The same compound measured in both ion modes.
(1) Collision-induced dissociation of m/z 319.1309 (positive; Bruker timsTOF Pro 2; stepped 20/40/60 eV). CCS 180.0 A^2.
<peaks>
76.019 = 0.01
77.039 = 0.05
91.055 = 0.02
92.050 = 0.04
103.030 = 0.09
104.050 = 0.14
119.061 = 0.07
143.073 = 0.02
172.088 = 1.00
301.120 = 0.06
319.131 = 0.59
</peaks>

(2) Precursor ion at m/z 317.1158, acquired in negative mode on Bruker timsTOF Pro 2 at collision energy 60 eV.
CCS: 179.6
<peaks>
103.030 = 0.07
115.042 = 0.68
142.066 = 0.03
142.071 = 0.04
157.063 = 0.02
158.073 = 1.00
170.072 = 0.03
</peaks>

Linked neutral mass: 318.1236 from 319.1309 as [M+H]+; 318.1231 from 317.1158 as [M-H]-
{"formula": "C17H14N6O", "fragments": "from the [M+H]+ precursor, 301.120 C17H13N6+; 172.088 C10H10N3+; 119.061 C7H7N2+; 103.030 C6H3N2+; 77.039 C6H5+", "smiles": "N#Cc1ccc(C(=O)NCCc2nc(-c3ccccc3)n[nH]2)nc1", "name": "5-cyano-N-[2-(3-phenyl-1H-1,2,4-triazol-5-yl)ethyl]pyridine-2-carboxamide"}
